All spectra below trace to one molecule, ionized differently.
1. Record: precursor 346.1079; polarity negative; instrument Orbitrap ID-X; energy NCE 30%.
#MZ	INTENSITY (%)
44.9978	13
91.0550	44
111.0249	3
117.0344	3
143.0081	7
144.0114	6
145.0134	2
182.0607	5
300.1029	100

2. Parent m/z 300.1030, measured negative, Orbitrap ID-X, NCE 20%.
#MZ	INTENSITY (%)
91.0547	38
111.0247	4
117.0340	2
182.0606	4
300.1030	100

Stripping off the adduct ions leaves 301.1097 from 346.1079 as [M+HCOO]-, 301.1103 from 300.1030 as [M-H]-.
- So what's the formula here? C20H15NO2
- Major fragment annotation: from the [M-H]- precursor, 182.0606 C12H8NO-, 91.0547 C7H7-
- Identified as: N-Dibenzo[b,d]furan-3-yl-2-phenylacetamide
- SMILES: c1cc2c(cc1NC(=O)Cc1ccccc1)oc1ccccc12
